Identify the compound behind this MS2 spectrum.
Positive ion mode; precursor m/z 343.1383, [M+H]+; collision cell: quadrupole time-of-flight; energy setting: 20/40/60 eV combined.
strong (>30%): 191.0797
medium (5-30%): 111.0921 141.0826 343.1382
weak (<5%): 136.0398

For [M+H]+ the neutral molecule weighs 343.1383 - 1.0073 = 342.1310.
Elemental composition C15H17F3N4O2 (+1.9 ppm, RDBE 8), picked from 69 formulas within 10 ppm.
The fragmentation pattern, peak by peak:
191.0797 C8H10F3N2+, loss of C7H8N2O2
111.0921 C6H11N2+, loss of C9H7F3N2O2
Which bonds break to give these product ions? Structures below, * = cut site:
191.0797 *C(c1c(C)nn(C)c1C)C(F)(F)F
111.0921 *c1c(C)nn(C)c1C
The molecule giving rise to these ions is Cc1nn(C)c(C)c1C(NC(=O)c1ncoc1C1CC1)C(F)(F)F (C15H17F3N4O2).
Caveat: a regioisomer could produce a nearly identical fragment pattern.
